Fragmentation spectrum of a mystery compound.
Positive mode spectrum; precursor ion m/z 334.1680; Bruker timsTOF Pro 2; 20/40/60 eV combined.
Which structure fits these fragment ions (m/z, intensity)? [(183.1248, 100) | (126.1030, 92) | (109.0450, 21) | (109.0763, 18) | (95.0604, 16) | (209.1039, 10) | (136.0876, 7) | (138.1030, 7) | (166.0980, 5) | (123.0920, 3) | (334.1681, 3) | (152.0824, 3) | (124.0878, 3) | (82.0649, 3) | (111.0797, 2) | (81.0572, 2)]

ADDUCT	[M+H]+
FORMULA	C16H20FN5O2
SMILES	Cc1nn(C)c(C)c1NC(=O)CNC(=O)NCc1ccc(F)cc1
NAME	2-({[(4-fluorophenyl)methyl]carbamoyl}amino)-N-(1,3,5-trimethyl-1H-pyrazol-4-yl)acetamide
